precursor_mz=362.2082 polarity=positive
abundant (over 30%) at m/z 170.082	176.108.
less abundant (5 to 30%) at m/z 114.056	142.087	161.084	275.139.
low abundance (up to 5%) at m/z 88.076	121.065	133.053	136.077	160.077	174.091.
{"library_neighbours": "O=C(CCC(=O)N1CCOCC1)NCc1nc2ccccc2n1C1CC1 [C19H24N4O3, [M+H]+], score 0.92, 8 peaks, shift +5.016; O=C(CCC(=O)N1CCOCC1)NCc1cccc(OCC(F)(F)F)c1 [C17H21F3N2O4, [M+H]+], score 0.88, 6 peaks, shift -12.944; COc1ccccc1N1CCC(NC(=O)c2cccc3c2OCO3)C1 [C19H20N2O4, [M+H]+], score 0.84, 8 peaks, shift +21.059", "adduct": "[M+H]+", "candidate_formulas": "C12H27N9O2S (+0.2 ppm), C19H27N3O4 (+2.1 ppm), C19H30ClF2NO (+7.0 ppm), C15H23N9O2 (+9.6 ppm); 36 CHNOPSFCl formulas within 10 ppm", "formula": "C19H27N3O4", "groups": "amide, methoxy, aniline nitrogen, benzene ring, morpholine, pyrrolidine", "smiles": "COc1ccccc1N1CCC(NC(=O)CCC(=O)N2CCOCC2)C1", "instrument": "Bruker timsTOF Pro 2", "collision_energy": "40 eV", "ccs": "189.7"}
